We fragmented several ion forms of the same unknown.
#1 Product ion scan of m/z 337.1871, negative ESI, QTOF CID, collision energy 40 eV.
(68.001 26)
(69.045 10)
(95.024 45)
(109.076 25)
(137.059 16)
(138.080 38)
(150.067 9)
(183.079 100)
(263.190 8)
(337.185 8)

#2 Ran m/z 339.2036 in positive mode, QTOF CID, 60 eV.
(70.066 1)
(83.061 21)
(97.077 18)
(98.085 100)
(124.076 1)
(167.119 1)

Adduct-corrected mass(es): 338.1944 from 337.1871 as [M-H]-; 338.1963 from 339.2036 as [M+H]+.
Formula: C16H26N4O4
Fragments: from the [M+H]+ precursor, 98.085 C5H10N2+; 97.077 C5H9N2+; 83.061 C4H7N2+
Smiles: CC(C)Cc1noc(CN2CCN(C3(C(=O)O)CCOC3)CC2)n1
